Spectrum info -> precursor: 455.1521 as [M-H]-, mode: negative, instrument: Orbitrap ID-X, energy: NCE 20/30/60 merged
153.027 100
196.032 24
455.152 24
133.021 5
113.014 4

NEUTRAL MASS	456.1609
CANDIDATE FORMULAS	C28H25ClN2O2 (-2.4 ppm), C12H26FN10O4PS (+2.8 ppm), C19H27F3O9 (-2.9 ppm), C23H22F2N4O4 (-3.4 ppm), C17H28F3N4O3PS (+4.8 ppm); 137 CHNOPSFCl formulas within 5 ppm
FORMULA	C23H22F2N4O4
CLASS	Benzene and substituted derivatives / Anilides
SMILES	O=C(O)CC1CCC(c2ccc(NC(=O)c3nnc(Nc4ccc(F)c(F)c4)o3)cc2)CC1
